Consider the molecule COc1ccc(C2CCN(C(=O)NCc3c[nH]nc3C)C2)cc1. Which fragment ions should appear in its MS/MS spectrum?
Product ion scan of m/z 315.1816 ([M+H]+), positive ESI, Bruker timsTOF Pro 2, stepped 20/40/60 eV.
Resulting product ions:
large, above 30% of base peak: 83.061 [C4H7N2+]	95.061 [C5H7N2+]	138.066 [C6H8N3O+]	161.097 [C11H13O+]	176.108 [C11H14NO+]	204.103 [C12H14NO2+]	233.129 [C13H17N2O2+]	315.182 [C17H23N4O2+]. medium, 5-30%: 91.055 [C7H7+]	119.050 [C8H7O+]	121.065 [C8H9O+]	129.070 [C10H9+]	131.050 [C9H7O+]	135.044	146.073	221.129 [C12H17N2O2+].
CCS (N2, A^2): 167.9
